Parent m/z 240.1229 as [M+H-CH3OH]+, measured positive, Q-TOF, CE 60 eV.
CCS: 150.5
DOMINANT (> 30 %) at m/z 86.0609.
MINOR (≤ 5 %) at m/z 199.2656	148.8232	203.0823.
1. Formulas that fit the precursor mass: C11H23F2NO2S (+0.3 ppm), C13H21NO5 (-0.5 ppm), C7H22N5O4P (+3.3 ppm), C10H22FNO6 (-4.7 ppm); 14 CHNOPSFCl formulas within 10 ppm
2. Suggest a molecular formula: C13H21NO5
3. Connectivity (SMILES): COC1(CC(=O)N2CCOCC2CC(=O)O)CCC1
